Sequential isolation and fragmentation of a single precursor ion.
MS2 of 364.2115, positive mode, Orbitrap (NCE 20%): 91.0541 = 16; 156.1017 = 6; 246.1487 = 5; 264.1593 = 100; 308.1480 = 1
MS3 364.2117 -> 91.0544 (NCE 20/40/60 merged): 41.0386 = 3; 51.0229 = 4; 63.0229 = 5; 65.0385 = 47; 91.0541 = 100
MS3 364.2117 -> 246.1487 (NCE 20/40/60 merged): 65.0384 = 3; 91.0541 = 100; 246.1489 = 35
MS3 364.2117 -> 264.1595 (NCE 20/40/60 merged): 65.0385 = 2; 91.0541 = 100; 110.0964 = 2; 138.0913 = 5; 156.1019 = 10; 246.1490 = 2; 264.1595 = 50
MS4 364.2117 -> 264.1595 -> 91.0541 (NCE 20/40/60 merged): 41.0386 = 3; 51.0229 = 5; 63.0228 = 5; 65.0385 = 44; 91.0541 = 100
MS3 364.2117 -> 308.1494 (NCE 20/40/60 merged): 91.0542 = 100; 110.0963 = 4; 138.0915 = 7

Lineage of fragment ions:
C20H30NO5+ -(C13H23NO5)-> C7H7+
C20H30NO5+ -(C5H10O3)-> C15H20NO2+
C20H30NO5+ -(C5H8O2)-> C15H22NO3+ -(C8H15NO3)-> C7H7+
C20H30NO5+ -(C4H8)-> C16H22NO5+
adduct: [M+H]+
formula: C20H29NO5
smiles: O(C(=O)N1CCCC1C(O)C(C)C(=O)OCc1ccccc1)C(C)(C)C
